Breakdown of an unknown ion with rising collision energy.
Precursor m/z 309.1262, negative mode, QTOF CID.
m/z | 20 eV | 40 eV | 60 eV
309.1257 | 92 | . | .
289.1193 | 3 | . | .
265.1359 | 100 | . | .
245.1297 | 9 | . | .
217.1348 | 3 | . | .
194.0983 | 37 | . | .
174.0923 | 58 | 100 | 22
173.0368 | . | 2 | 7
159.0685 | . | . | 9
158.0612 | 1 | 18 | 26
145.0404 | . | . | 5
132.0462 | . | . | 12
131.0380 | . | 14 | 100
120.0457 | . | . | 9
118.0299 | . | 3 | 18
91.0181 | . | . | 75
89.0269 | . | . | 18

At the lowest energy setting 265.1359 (C14H18FN2O2-) is the base peak; at the highest, 131.0380 (C8H5NO-) is.
How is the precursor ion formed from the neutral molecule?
[M-H]-
Which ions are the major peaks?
265.1359 C14H18FN2O2-, 194.0983 C11H13FNO-, 174.0923 C11H12NO-, 158.0612 C10H8NO-, 131.0380 C8H5NO-, 118.0299 C7H4NO-, 89.0269 C6H3N-
Molecular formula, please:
C15H19FN2O4
Elucidated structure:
CC(C)CC(=O)Nc1ccc(C(=O)NC(C)C(=O)O)cc1F
